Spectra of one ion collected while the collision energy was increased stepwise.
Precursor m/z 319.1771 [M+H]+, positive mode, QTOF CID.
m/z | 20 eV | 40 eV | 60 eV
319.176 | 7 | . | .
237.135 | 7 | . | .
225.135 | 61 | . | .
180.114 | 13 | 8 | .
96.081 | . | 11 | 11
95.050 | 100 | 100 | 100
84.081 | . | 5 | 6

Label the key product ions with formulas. 225.135 C10H17N4O2+, 180.114 C9H14N3O+, 96.081 C6H10N+, 95.050 C6H7O+. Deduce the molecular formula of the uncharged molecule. C16H22N4O3. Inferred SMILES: Cc1noc(CN2CCCCC(NCc3ccoc3C)C2=O)n1. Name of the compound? 1-[(3-methyl-1,2,4-oxadiazol-5-yl)methyl]-3-{[(2-methylfuran-3-yl)methyl]amino}azepan-2-one.
